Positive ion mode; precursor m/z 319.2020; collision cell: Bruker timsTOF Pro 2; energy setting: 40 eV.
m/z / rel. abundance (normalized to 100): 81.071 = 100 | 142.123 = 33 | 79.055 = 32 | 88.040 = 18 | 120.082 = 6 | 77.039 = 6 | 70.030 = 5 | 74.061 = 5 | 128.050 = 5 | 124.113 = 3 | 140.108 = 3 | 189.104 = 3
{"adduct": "[M+H]+", "neutral_mass": "318.1943", "precursor_ion": "C18H27N2O3+", "fragments": "142.123 C8H16NO+, 120.082 C8H10N+, 88.040 C3H6NO2+, 81.071 C6H9+, 79.055 C6H7+, 77.039 C6H5+, 74.061 C3H8NO+, 70.030 C3H4NO+", "diagnostic_ions": "77.039 = phenyl", "formula": "C18H26N2O3", "rdbe": "7", "smiles": "COC(CNC(=O)N1CCOCC2(CCC2)C1)c1ccccc1", "name": "N-(2-methoxy-2-phenylethyl)-6-oxa-9-azaspiro[3.6]decane-9-carboxamide"}
